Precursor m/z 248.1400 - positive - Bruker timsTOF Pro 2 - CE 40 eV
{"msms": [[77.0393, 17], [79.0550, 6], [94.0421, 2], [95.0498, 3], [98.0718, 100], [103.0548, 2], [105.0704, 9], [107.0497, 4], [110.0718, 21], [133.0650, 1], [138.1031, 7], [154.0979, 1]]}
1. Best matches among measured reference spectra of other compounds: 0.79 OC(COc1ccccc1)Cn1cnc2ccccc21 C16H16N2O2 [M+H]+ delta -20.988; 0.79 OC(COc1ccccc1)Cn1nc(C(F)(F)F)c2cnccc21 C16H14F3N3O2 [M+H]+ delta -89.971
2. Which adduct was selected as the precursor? [M+H]+
3. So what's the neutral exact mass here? 247.1321
4. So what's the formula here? C13H17N3O2
5. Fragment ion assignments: 138.1031 C7H12N3+, 110.0718 C5H8N3+, 105.0704 C8H9+, 98.0718 C4H8N3+, 77.0393 C6H5+
6. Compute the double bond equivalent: 7
7. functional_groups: alcohol, benzene ring
8. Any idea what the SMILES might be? Cc1nc(C)n(CC(O)COc2ccccc2)n1
